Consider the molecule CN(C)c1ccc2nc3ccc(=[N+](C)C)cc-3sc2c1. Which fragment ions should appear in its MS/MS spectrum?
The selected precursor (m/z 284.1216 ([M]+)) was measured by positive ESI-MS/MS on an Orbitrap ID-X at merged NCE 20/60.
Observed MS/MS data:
peak_mz=240.072 i=14 assignment=C14H12N2S+; peak_mz=241.079 i=11 assignment=C14H13N2S+; peak_mz=254.075 i=3 assignment=C14H12N3S+; peak_mz=268.090 i=86 assignment=C15H14N3S+; peak_mz=269.098 i=8 assignment=C15H15N3S+; peak_mz=284.122 i=100 assignment=C16H18N3S+
